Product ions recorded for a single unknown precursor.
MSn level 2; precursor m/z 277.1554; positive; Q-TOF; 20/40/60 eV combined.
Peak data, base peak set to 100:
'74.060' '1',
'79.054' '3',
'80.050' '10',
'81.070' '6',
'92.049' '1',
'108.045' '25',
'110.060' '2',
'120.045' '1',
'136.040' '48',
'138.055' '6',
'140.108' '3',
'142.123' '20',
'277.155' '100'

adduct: [M+H]+
fragments: 142.123 C8H16NO+, 136.040 C7H6NO2+, 108.045 C6H6NO+
formula: C15H20N2O3
rdbe: 7
smiles: Cc1cc(=O)[nH]cc1C(=O)N1CCOC2(CCCC2)C1
